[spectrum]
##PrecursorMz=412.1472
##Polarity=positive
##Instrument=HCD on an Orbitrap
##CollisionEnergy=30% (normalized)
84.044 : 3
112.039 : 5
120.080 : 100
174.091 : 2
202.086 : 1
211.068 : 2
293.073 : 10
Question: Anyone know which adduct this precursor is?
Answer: [M+H]+
Question: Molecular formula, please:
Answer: C22H19F2N3O3
Question: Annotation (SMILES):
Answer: Cc1ccc(N2CC(C(=O)NCc3cc(-c4ccc(F)cc4F)on3)CC2=O)cc1
